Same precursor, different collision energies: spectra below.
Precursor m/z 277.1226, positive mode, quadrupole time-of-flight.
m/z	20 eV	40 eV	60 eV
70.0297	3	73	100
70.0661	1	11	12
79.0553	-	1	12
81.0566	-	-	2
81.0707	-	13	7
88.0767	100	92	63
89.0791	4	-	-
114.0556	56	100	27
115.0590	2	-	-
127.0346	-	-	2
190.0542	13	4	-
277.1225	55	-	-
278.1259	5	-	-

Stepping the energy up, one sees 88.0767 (C4H10NO+) lose its lead to 70.0297 (C3H4NO+).
Q: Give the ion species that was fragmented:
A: [M+H]+
Q: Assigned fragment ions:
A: 190.0542 C7H12NO3S+; 114.0556 C5H8NO2+; 88.0767 C4H10NO+; 81.0707 C6H9+; 79.0553 C6H7+; 70.0661 C4H8N+; 70.0297 C3H4NO+
Q: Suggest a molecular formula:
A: C11H20N2O4S
Q: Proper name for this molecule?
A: N-[(1,1-dioxo-1lambda6-thian-2-yl)methyl]morpholine-4-carboxamide
Q: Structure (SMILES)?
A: O=C(NCC1CCCCS1(=O)=O)N1CCOCC1
